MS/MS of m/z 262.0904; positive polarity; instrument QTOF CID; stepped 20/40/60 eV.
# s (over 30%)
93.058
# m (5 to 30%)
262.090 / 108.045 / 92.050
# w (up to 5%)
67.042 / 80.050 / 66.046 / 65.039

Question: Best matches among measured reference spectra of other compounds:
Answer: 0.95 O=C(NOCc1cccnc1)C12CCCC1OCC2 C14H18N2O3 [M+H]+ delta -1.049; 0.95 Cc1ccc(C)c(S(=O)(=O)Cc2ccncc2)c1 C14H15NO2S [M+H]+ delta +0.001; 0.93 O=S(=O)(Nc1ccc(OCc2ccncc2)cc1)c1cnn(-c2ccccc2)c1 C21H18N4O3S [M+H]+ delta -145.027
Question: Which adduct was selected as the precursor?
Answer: [M+H]+
Question: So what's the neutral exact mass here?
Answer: 261.0823
Question: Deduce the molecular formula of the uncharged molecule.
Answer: C14H15NO2S
Question: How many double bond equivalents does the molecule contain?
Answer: 8
Question: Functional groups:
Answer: sulfone; benzene ring; pyridine
Question: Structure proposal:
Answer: Cc1ccc(S(=O)(=O)Cc2ccncc2)cc1C
